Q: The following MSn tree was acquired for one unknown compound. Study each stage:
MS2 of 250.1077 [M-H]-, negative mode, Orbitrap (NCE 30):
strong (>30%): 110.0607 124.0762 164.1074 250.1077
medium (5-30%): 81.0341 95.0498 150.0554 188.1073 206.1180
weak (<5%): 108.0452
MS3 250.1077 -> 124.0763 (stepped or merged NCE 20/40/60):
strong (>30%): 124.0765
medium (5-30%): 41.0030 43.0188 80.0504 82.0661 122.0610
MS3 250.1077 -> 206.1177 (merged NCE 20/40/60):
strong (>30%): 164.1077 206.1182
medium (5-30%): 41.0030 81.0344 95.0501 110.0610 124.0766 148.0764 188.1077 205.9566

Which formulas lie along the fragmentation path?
C13H16NO4- -(C6H6O3)-> C7H10NO-
C13H16NO4- -(CO2)-> C12H16NO2-
1. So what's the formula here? C13H17NO4
2. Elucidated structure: Cc1cc(C)c(C(=O)N2CCCCC2C(=O)O)o1
